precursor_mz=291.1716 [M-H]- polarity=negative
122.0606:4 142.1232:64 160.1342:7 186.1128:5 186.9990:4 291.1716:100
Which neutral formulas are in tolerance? C16H24N2O3 (+0.6 ppm), C14H26F2N2S (+1.4 ppm), C9H24N8OS (-1.7 ppm), C11H25ClN6O (+3.6 ppm), C10H25N6O2P (+4.2 ppm); 6 CHNOPSFCl formulas within 5 ppm. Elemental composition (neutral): C16H24N2O3. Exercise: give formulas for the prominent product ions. 142.1232 C8H16NO-; 122.0606 C7H8NO-. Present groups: alcohol; methoxy; urea; benzene ring; piperidine. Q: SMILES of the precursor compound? CCC1(CO)CCN(C(=O)Nc2cccc(OC)c2)CC1. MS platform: Orbitrap ID-X. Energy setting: 20% (normalized).
